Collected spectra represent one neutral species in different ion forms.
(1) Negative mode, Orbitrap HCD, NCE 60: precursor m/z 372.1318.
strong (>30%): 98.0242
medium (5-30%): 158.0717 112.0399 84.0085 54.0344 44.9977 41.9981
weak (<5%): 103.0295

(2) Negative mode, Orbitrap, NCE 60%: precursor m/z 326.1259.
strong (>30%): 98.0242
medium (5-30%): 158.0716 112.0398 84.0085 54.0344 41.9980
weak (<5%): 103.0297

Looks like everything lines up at 327.1336 from 372.1318 as [M+HCOO]-; 327.1332 from 326.1259 as [M-H]- neutral.
FORMULA: C16H17N5O3
FRAGMENTS: from the [M+HCOO]- precursor, 158.0717 C9H8N3-, 112.0399 C5H6NO2-, 98.0242 C4H4NO2-, 84.0085 C3H2NO2-, 54.0344 C3H4N-
SMILES: Cn1nc(-c2cccnc2)cc1CNC(=O)CN1C(=O)CCC1=O
